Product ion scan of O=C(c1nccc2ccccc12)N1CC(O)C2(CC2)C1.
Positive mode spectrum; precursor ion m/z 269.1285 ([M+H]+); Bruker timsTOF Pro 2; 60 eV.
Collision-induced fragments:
#peak_mz | RA | label
75.023 | 0.04 | C6H3+
77.039 | 0.07 | C6H5+
101.039 | 0.25 | 
102.037 | 0.05 | 
128.050 | 1.00 | C9H6N+
